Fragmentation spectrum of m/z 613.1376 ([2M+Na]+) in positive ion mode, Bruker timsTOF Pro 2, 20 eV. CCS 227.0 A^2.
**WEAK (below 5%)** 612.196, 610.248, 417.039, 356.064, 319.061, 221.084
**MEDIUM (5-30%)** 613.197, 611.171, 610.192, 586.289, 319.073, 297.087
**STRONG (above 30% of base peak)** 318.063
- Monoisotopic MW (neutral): 295.0739
- Formula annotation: C11H13N5O3S
- Major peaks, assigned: 318.063 C11H13N5NaO3S+
